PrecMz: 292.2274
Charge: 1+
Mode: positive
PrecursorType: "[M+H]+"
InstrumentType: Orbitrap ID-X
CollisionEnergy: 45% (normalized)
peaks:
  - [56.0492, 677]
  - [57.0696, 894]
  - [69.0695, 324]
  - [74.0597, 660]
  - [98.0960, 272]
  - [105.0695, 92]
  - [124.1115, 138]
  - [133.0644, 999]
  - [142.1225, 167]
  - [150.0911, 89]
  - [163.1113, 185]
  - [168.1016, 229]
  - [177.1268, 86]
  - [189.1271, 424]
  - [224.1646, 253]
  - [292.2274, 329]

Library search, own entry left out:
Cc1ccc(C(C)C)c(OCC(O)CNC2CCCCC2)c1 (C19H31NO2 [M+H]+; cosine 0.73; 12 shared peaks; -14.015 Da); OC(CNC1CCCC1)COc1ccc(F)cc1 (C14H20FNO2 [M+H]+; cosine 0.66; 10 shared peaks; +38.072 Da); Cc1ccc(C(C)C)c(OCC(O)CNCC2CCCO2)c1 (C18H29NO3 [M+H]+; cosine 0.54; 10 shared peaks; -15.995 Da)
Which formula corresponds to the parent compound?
C18H29NO2
Formula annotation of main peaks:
189.1271 C13H17O+, 133.0644 C9H9O+, 74.0597 C3H8NO+, 57.0696 C4H9+, 56.0492 C3H6N+
What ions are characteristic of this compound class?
57.0696 = butyl cation
Output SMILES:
CC(C)(C)c1ccc(OCC(O)CNC2CCCC2)cc1
